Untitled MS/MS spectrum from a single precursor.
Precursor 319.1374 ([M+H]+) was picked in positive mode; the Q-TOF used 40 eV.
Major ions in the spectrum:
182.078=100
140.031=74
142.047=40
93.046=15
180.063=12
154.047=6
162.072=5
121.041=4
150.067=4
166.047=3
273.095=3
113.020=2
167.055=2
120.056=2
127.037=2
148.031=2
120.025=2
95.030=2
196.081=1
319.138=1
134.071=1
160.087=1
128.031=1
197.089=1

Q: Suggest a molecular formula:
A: C16H16F2N4O
Q: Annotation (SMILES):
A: Cc1cnc(C(=O)NC2CCN(c3ccc(F)cc3F)C2)cn1
